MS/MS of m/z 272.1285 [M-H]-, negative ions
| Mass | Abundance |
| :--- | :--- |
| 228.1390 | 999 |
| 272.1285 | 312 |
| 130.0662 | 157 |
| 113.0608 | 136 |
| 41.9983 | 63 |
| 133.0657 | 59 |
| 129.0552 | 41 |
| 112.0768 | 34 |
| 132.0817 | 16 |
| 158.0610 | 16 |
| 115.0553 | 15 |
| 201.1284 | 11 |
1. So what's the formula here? C16H19NO3
2. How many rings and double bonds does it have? 8
3. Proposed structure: CCC1(C(=O)N2CCc3c(cccc3C(=O)O)C2)CC1
4. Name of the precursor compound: 2-(1-ethylcyclopropanecarbonyl)-1,2,3,4-tetrahydroisoquinoline-5-carboxylic acid
5. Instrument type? Orbitrap ID-X, MSn scans merged into one pseudo-MS2
6. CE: NCE 20/30/40/60 merged
